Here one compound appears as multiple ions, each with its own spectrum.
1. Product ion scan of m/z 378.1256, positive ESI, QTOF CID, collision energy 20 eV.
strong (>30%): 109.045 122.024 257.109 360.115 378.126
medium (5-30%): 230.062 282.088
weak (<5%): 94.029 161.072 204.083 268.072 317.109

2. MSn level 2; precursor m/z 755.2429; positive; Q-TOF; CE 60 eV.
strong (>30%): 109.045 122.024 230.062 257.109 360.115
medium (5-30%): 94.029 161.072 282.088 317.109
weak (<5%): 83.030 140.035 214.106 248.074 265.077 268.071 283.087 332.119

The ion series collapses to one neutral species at 377.1183 from 378.1256 as [M+H]+; 377.1178 from 755.2429 as [2M+H]+.
Formula	C21H16FN3O3
Fragments	from the [2M+H]+ precursor, 360.115 C21H15FN3O2+; 317.109 C20H14FN2O+; 282.088 C15H12N3O3+; 230.062 C13H9FNO2+; 94.029 C5H4NO+
Smiles	c1(COc2ncccc2C(=O)Nc2ccc3c(c2)C(=O)NC3)ccccc1F
Name	2-[(2-fluorophenyl)methoxy]-N-(3-oxo-2,3-dihydro-1H-isoindol-5-yl)pyridine-3-carboxamide
